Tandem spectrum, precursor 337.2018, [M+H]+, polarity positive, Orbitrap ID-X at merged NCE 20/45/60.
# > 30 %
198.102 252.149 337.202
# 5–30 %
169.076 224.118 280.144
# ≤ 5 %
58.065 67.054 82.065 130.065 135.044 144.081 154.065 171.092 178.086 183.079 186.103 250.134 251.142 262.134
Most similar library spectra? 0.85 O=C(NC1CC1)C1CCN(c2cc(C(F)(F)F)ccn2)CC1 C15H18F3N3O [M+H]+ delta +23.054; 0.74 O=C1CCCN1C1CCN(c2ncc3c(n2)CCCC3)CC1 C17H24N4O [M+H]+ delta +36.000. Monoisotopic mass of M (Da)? 336.1950. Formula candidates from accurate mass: C16H29FO6 (-0.9 ppm), C12H25F5N4O (-1.0 ppm), C20H24N4O (-1.5 ppm), C17H33FOS2 (-3.5 ppm); 13 CHNOPSFCl formulas within 5 ppm. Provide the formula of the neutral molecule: C20H24N4O. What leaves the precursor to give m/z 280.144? C3H7N. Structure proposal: Cc1ccccc1-c1ccc(N2CCC(C(=O)NC3CC3)CC2)nn1.
